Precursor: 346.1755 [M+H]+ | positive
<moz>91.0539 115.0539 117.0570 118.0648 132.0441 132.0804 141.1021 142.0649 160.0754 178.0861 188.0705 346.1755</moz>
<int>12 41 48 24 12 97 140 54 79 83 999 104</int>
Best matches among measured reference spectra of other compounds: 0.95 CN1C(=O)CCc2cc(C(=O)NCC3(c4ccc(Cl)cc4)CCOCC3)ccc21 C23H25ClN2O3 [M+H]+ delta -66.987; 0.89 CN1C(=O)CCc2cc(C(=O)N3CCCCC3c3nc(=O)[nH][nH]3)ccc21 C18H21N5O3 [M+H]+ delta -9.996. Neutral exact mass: 345.1689. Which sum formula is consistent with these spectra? C18H23N3O4. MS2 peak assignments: 188.0705 C11H10NO2+, 178.0861 C10H12NO2+, 160.0754 C10H10NO+, 141.1021 C7H13N2O+, 132.0804 C9H10N+. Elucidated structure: CC(=O)NCC1CN(C(=O)c2ccc3c(c2)CCC(=O)N3C)CCO1. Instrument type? Orbitrap ID-X. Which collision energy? NCE 15/20/60 merged.
